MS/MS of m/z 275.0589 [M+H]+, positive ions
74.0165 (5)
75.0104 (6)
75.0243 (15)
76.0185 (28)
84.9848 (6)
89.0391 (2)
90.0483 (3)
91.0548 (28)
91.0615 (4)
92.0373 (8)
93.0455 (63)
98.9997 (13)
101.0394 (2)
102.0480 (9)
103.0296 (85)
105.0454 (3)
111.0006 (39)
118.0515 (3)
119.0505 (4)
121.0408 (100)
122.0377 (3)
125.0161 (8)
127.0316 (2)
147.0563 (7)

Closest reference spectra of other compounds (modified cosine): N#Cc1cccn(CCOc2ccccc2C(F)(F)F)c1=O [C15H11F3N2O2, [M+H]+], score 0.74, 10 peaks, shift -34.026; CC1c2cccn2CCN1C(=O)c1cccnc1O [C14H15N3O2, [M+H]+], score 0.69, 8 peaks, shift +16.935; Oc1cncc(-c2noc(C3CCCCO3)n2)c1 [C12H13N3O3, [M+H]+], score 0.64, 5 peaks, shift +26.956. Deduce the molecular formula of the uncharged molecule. C14H11ClN2O2. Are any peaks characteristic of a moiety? 125.0161 = chlorobenzyl. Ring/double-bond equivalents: 10. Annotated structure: N#Cc1cccn(CCOc2ccc(Cl)cc2)c1=O. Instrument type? Bruker timsTOF Pro 2. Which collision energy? 60 eV. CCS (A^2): 163.3.
